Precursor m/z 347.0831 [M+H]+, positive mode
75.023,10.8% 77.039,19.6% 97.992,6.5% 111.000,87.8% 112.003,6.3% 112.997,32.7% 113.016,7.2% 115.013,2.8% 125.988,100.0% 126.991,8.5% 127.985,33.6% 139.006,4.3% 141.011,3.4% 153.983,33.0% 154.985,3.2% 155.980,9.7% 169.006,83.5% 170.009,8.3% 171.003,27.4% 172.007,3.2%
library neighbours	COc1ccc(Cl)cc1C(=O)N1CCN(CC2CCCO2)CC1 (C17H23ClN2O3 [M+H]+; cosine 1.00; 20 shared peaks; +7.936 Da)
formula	C14H19ClN2O4S
diagnostic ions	77.039 = phenyl
smiles	COc1ccc(Cl)cc1C(=O)N1CCCC(CS(N)(=O)=O)C1
name	[1-(5-chloro-2-methoxybenzoyl)piperidin-3-yl]methanesulfonamide
instrument	Bruker timsTOF Pro 2
collision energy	60 eV
ccs	172.8
